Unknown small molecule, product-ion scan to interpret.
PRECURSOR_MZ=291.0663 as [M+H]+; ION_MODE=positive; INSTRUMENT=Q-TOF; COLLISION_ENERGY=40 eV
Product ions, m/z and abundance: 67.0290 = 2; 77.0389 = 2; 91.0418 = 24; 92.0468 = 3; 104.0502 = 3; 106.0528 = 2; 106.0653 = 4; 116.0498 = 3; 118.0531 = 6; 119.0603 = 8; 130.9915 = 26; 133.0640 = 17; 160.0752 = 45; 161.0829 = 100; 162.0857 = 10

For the [M+H]+ case the neutral comes to 291.0663 - 1.0073 = 290.0590 Da.
Filtering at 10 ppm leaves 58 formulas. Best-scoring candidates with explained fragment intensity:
C11H10N6O2S +1.5 ppm, 76%
C8H11FN6O3S -2.5 ppm, 77%
C9H15N4O3PS -4.2 ppm, 79%
C10H15ClN4O2S -4.8 ppm, 76%
Coverage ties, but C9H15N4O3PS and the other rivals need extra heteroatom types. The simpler C11H10N6O2S is right (+1.5 ppm; RDBE 10).
Assign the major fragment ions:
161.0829 C8H9N4+, loss of C3H2N2O2S
130.9915 C3H3N2O2S+, loss of C8H8N4
Structure: c1ccccc1-n1cnc(NS(=O)(=O)c2c[nH]cn2)n1 (C11H10N6O2S).
